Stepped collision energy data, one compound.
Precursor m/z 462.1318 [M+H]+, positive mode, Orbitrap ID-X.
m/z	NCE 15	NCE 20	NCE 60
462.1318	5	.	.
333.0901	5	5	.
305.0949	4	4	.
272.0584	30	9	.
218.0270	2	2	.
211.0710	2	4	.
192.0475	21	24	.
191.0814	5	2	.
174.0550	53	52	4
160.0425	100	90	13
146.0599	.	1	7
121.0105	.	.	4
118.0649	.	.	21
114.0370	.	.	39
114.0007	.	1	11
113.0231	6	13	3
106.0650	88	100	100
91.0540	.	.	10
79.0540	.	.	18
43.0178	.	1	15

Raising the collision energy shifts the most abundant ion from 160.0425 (C6H10NO2S+) to 106.0650 (C7H8N+).
Question: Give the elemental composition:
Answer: C21H23N3O7S
Question: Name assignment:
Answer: Lenampicillin
Question: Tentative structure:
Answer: C12SC(C)(C)C(C(=O)OCc3oc(=O)oc3C)N1C(=O)C2NC(=O)C(N)c1ccccc1
